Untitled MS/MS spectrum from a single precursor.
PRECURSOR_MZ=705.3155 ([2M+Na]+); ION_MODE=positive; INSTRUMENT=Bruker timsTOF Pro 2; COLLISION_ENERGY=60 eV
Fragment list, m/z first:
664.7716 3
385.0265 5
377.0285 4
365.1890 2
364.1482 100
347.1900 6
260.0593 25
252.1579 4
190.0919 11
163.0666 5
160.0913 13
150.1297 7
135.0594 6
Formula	C20H23NO4
Smiles	CCc1cccc(OCC(O)COc2ccc3c(c2)NC(=O)CC3)c1
